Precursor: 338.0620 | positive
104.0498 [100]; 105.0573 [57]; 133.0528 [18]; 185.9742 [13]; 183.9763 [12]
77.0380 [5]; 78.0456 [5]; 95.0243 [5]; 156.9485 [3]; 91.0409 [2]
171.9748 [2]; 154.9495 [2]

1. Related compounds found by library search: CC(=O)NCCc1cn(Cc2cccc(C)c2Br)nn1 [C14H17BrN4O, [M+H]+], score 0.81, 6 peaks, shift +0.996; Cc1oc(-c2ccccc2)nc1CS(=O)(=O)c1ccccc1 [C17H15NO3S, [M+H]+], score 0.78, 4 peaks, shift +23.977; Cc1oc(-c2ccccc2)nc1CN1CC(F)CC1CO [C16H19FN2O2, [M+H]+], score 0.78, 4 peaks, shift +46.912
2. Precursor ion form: [M+H]+
3. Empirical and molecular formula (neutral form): C13H16BrN5O
4. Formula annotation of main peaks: 133.0528 C6H5N4+; 105.0573 C7H7N+; 104.0498 C7H6N+
5. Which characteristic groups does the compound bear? amide, benzene ring, aryl bromide
6. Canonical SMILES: CC(C)(C)c1nnnn1CC(=O)Nc1ccc(Br)cc1
7. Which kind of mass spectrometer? Bruker timsTOF Pro 2
8. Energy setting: 60 eV
9. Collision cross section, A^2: 178.4
